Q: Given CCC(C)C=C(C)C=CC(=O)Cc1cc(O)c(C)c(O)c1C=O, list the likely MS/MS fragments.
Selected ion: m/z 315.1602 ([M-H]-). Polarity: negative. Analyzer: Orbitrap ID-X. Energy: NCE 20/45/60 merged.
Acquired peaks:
1) m/z 81.0344, Int. 7
2) m/z 119.0501, Int. 3 [C8H7O-]
3) m/z 136.0529, Int. 3 [C8H8O2-]
4) m/z 137.0607, Int. 24 [C8H9O2-]
5) m/z 163.0400, Int. 4 [C9H7O3-]
6) m/z 165.0555, Int. 17 [C9H9O3-]
7) m/z 176.0477, Int. 3 [C10H8O3-]
8) m/z 191.0346, Int. 4 [C10H7O4-]
9) m/z 243.1745, Int. 4 [C17H23O-]
10) m/z 287.1638, Int. 5 [C18H23O3-]
11) m/z 297.1479, Int. 4 [C19H21O3-]
12) m/z 315.1581, Int. 100
